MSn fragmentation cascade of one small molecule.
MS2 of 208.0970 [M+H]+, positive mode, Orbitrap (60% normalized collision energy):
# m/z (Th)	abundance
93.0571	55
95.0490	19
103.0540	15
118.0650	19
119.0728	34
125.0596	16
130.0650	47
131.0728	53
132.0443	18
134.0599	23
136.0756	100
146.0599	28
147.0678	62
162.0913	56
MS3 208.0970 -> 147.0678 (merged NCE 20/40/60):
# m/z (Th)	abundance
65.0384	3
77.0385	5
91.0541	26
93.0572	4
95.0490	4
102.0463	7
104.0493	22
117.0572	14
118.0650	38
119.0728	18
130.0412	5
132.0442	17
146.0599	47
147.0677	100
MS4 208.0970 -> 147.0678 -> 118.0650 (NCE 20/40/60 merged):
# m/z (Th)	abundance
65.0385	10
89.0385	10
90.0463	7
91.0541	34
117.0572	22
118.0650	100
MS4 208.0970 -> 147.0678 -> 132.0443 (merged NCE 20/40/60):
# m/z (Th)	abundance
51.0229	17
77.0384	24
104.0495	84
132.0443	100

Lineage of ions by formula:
C11H14NO3+ -(C2H5O2)-> C9H9NO+ -(CHO)-> C8H8N+
C11H14NO3+ -(C2H5O2)-> C9H9NO+ -(CH3)-> C8H6NO+
formula: C11H13NO3
smiles: COc1ccc2c(c1)NC(C(=O)O)CC2
